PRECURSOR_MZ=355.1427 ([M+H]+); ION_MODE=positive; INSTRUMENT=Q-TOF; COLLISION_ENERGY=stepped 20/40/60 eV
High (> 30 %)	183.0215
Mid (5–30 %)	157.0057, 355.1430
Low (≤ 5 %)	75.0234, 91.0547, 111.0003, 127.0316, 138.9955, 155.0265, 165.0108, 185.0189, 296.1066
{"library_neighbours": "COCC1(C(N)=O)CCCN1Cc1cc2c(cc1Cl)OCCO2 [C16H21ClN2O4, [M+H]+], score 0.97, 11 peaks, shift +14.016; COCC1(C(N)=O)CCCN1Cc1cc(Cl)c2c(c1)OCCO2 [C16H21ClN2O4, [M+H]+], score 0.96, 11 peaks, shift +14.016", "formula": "C17H23ClN2O4", "fragments": "183.0215 C9H8ClO2+, 157.0057 C7H6ClO2+, 155.0265 C8H8ClO+", "smiles": "CNC(=O)C1(COC)CCCN1Cc1cc2c(cc1Cl)OCCO2"}
